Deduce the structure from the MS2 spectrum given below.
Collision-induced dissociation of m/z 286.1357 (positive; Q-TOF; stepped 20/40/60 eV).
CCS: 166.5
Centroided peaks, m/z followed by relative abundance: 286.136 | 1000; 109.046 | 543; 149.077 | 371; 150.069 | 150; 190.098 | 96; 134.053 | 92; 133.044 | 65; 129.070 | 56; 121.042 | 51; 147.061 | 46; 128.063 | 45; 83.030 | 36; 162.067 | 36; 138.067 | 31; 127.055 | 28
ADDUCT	[M+H]+
FORMULA	C16H16FN3O
SMILES	NC(=O)c1ccnc(N2CCCC2c2ccc(F)cc2)c1
